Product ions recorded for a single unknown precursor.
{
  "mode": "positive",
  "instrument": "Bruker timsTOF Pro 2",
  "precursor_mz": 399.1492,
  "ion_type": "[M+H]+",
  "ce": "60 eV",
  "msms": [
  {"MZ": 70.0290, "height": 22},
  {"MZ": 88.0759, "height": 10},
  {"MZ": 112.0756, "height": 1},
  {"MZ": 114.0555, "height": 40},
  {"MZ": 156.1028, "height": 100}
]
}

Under [M+H]+, neutral M equals 399.1492 - 1.0073 = 398.1419 Da.
Accurate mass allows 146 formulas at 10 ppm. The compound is C20H22N4O3S (+1.7 ppm, 12 rings plus double bonds).
Sub-formulas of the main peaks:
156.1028 C8H14NO2+, loss of C12H9N3OS
114.0555 C5H8NO2+, loss of C15H15N3OS
88.0759 C4H10NO+, loss of C16H13N3O2S
70.0290 C3H4NO+, loss of C17H19N3O2S
Result: 4-{[5-(furan-2-yl)-4-phenyl-4H-1,2,4-triazol-3-yl]sulfanyl}-1-(morpholin-4-yl)butan-1-one | C20H22N4O3S | O=C(CCCSc1nnc(-c2ccco2)n1-c1ccccc1)N1CCOCC1
